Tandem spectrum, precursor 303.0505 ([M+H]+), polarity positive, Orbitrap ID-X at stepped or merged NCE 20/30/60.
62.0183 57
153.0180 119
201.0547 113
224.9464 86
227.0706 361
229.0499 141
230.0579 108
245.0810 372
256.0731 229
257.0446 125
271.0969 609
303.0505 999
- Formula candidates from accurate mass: C15H10O7 (+1.9 ppm), C9H3FN10O2 (+2.6 ppm), C15H14Cl2F2 (-2.8 ppm); 34 CHNOPSFCl formulas within 5 ppm
- Deduce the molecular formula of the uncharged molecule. C15H10O7
- Interpreted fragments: 257.0446 C14H9O5+, 230.0579 C13H10O4+, 229.0499 C13H9O4+, 227.0706 C14H11O3+, 153.0180 C7H5O4+
- Any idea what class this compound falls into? Phenylpropanoids and polyketides > Aurone flavonoids
- Biosynthetic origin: Shikimates and Phenylpropanoids > Flavonoids
- Structure, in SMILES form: O=C1C(=Cc2cc(O)c(O)c(O)c2)Oc2cc(O)cc(O)c21
- Name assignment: Bracteatin
- Organism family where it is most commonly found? Rubiaceae
